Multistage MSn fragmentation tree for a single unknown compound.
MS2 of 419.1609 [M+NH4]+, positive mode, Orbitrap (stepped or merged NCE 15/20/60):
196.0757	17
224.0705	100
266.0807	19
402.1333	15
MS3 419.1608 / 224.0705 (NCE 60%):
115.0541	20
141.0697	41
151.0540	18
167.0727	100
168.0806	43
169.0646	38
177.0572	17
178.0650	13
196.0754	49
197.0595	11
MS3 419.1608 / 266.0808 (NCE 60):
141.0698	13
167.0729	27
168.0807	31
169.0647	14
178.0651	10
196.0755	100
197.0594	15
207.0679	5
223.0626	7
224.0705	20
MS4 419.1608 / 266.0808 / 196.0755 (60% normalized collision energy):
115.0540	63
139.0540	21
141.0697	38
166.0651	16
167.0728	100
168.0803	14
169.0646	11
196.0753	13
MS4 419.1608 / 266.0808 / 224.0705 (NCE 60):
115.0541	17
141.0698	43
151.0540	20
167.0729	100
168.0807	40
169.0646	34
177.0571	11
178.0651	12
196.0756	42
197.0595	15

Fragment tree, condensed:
C24H23N2O5+, minus C10H13NO3 gives C14H10NO2+
C24H23N2O5+, minus C8H11NO2 gives C16H12NO3+, minus C3H2O2 gives C13H10NO+
C24H23N2O5+, minus C8H11NO2 gives C16H12NO3+, minus C2H2O gives C14H10NO2+
1. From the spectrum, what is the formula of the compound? C24H19NO5
2. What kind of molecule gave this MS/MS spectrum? Phenol esters
3. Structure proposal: CC(=O)Oc1ccc(C2(c3ccc(OC(C)=O)cc3)C(=O)Nc3ccccc32)cc1
4. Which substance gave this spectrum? Oxyphenisatin acetate
